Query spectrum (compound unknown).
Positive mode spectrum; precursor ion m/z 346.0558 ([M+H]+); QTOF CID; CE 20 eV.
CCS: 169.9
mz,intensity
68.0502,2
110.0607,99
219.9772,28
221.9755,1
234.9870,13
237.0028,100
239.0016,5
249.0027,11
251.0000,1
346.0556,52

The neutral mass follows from [M+H]+ as 346.0558 - 1.0073 = 345.0485 Da.
The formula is C16H16BrN3O (+2.5 ppm, RDBE 10).
Sub-formulas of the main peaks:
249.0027 C11H10BrN2+, loss of C5H7NO
237.0028 C10H10BrN2+, loss of C6H7NO
234.9870 C10H8BrN2+, loss of C6H9NO
219.9772 C10H7BrN+, loss of C6H10N2O
110.0607 C6H8NO+, loss of C10H9BrN2
In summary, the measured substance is Cc1noc(C)c1CNCc1cc(Br)cc2cccnc12, of composition C16H16BrN3O.
